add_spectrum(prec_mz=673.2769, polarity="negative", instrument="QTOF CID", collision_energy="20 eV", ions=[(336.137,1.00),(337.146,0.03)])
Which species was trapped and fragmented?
[2M-H]-
exact_mass_neutral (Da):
337.1426
From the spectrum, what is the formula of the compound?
C19H19N3O3
For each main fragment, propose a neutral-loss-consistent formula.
336.137 C19H18N3O3-
